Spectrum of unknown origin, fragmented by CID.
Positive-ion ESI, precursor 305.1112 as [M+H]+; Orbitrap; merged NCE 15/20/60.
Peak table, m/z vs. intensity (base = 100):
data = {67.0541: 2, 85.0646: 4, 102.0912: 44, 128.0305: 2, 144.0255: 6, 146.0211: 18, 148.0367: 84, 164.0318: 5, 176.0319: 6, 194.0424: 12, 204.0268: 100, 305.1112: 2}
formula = C13H15F3N2O3
smiles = O1CCCC1CNC(=O)Cn1cccc(C(F)(F)F)c1=O
